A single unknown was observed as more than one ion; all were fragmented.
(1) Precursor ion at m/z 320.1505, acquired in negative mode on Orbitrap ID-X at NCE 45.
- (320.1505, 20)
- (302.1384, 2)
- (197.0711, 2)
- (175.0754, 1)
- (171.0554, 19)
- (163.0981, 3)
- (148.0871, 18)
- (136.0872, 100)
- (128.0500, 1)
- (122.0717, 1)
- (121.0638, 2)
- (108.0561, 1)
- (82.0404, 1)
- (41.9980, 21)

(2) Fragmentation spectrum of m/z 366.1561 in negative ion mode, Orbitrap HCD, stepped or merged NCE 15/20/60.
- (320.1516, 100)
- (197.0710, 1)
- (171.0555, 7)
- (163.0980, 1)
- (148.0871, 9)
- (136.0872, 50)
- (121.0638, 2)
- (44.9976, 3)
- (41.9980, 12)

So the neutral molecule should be 321.1578 from 320.1505 as [M-H]-, 321.1579 from 366.1561 as [M+HCOO]-.
Q: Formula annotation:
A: C18H19N5O
Q: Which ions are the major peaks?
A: from the [M+HCOO]- precursor, 171.0555 C10H7N2O-, 148.0871 C8H10N3-, 136.0872 C7H10N3-, 41.9980 CNO-
Q: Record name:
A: 6-[4-(5-METHYL-4H-1,2,4-TRIAZOL-3-YL)PIPERIDINE-1-CARBONYL]QUINOLINE
Q: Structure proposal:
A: Cc1nc(C2CCN(C(=O)c3ccc4ncccc4c3)CC2)n[nH]1
